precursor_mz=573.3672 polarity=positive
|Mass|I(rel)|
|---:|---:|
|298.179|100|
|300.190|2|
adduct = [2M+Na]+
neutral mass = 275.1885
formula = C17H25NO2
fragments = 298.179 C17H25NNaO2+
instrument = Bruker timsTOF Pro 2
collision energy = 60 eV
ccs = 240.2
